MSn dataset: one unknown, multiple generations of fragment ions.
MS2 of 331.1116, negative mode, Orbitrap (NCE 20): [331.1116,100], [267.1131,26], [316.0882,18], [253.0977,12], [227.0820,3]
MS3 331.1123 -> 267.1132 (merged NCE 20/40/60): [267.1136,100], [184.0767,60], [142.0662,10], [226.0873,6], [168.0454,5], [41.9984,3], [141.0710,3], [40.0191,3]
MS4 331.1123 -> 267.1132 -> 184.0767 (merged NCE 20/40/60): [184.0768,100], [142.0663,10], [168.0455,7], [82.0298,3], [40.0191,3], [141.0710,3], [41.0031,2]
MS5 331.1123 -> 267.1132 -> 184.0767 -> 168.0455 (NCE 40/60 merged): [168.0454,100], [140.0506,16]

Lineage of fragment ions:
C17H19N2O3S- -(CH4OS)-> C16H15N2O2- -(C4H5NO)-> C12H10NO- -(CH4)-> C11H6NO-
ADDUCT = [M-H]-
FORMULA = C17H20N2O3S
SMILES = Cc1[nH]c(=O)c(C(=O)NC(C)C[S+](C)[O-])cc1-c1ccccc1
